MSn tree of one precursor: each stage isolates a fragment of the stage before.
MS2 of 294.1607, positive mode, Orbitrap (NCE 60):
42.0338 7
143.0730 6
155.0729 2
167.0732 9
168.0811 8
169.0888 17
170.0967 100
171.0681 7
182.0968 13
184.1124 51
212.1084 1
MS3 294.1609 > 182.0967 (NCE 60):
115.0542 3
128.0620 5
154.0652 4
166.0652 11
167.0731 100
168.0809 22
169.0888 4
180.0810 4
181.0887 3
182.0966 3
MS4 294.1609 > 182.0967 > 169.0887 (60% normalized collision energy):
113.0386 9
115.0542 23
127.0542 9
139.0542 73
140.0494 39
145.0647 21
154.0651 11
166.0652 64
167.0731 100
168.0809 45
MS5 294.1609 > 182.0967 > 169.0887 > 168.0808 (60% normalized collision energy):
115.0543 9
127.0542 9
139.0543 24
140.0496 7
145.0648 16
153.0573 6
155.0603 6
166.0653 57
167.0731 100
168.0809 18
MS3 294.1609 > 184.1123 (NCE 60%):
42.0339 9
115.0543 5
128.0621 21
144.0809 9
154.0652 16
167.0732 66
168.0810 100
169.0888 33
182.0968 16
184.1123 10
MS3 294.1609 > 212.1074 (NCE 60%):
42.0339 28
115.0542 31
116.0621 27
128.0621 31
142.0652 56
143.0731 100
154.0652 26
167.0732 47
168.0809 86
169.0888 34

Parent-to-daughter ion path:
C18H20N3O+ -(C5H8N2O)-> C13H12N+ -(CH)-> C12H11N+ -(H)-> C12H10N+
C18H20N3O+ -(C5H6N2O)-> C13H14N+
C18H20N3O+ -(C4H6N2)-> C14H14NO+
{"adduct": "[M+H]+", "formula": "C18H19N3O", "class": "Organoheterocyclic compounds > Indoles and derivatives > Carbazoles", "smiles": "Cc1nccn1CC1CCc2c(c3ccccc3n2C)C1=O", "name": "ondansetron"}
